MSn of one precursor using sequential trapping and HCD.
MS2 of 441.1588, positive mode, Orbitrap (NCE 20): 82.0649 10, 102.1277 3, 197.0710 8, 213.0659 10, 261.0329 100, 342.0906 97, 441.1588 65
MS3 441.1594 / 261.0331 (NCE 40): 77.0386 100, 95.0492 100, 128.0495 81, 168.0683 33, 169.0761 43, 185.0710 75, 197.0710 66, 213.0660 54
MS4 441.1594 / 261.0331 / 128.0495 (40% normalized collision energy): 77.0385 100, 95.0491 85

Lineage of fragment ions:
C22H25N4O4S+, minus C10H16N2O gives C12H9N2O3S+
1. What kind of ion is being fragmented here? [M+H]+
2. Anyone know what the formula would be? C22H24N4O4S
3. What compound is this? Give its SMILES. C1CN(S(=O)(=O)c2cnc3onc(-c4ccccc4)c3c2)CCC1N1CCCCC1=O
